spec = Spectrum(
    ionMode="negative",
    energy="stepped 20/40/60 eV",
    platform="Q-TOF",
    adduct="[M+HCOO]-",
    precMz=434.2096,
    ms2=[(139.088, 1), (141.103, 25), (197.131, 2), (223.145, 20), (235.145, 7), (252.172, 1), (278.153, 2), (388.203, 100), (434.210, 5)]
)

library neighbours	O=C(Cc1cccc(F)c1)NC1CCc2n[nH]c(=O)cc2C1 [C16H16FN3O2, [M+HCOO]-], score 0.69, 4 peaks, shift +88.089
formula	C21H28FN3O3
fragments	388.203 C21H27FN3O3-, 223.145 C12H19N2O2-, 141.103 C7H13N2O-
smiles	C1CC(C(=O)N2CCCC(NC(C)=O)C2)CN(C(=O)Cc2ccc(F)cc2)C1
name	N-(1-{1-[2-(4-fluorophenyl)acetyl]piperidine-3-carbonyl}piperidin-3-yl)acetamide
